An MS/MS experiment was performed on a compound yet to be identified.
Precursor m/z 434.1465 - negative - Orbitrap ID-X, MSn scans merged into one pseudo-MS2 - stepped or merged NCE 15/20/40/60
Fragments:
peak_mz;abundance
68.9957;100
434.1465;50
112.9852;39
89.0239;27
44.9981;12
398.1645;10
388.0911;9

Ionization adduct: [M+Cl]-
Assigned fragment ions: 68.9957 CF3-
Which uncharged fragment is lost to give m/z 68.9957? C18H24ClN3O3
Which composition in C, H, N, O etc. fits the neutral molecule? C19H24F3N3O3
Functional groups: amide; benzene ring; piperidine; trifluoromethyl
SMILES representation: CC(C)N(CC(N)=O)C(=O)C1CCN(C(=O)c2ccc(C(F)(F)F)cc2)CC1
